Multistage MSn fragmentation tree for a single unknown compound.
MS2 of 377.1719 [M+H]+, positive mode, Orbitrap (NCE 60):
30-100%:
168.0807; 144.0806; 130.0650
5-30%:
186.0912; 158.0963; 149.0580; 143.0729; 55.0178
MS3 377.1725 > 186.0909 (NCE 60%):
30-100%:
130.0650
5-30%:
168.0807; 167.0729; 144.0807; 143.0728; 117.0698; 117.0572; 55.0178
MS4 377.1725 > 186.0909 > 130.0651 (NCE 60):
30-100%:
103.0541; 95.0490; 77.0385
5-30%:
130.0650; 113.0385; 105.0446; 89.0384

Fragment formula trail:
C20H21N6O2+ -(C8H9N5O)-> C12H12NO+ -(C3H4O)-> C9H8N+
FORMULA	C20H20N6O2
SMILES	COc1ccc(NC(=O)CCCc2c[nH]c3ccccc23)cc1-n1cnnn1
